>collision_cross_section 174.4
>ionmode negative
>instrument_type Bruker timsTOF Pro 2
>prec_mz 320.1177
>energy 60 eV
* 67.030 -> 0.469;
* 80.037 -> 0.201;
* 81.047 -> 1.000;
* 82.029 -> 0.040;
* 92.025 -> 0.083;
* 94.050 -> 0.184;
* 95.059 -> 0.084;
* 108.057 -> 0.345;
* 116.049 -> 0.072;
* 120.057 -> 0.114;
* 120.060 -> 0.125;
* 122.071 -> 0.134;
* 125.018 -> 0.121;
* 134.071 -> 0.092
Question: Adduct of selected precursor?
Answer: [M-H]-
Question: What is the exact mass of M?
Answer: 321.1244
Question: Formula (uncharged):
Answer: C16H20ClN3O2
Question: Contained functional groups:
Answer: carboxylic acid; tertiary amine; benzene ring; imidazole; aryl chloride
Question: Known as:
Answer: 3-{[(2-chlorophenyl)methyl][(1-ethyl-1H-imidazol-2-yl)methyl]amino}propanoic acid
Question: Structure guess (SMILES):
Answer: CCn1ccnc1CN(CCC(=O)O)Cc1ccccc1Cl
